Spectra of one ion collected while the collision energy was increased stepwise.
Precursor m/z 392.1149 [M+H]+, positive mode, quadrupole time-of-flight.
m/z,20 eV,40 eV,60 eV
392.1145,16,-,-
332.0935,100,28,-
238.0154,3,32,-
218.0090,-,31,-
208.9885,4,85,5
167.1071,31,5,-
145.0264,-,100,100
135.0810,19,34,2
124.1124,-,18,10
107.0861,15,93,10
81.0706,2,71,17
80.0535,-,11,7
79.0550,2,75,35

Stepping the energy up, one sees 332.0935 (C15H17F3NO2S+) lose its lead to 145.0264 (C7H4F3+).
formula	C17H20F3NO4S
smiles	C(F)(F)(F)c1ccccc1S(=O)(=O)N1C(C(=O)OC)CC2CCCCC21
